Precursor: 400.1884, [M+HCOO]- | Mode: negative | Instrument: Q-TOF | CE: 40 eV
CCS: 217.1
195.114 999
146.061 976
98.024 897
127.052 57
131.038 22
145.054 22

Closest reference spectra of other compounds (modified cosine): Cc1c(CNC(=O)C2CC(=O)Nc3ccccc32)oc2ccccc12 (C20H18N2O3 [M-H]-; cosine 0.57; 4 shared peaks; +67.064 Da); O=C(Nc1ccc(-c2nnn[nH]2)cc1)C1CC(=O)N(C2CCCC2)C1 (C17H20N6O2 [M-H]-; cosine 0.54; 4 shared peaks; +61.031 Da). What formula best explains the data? C20H25N3O3. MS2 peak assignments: 195.114 C10H15N2O2-, 146.061 C9H8NO-, 98.024 C4H4NO2-. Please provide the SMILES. c12cccc(C)c1nc(CCNC(=O)C1CC(=O)N(C3CCCC3)C1)o2.
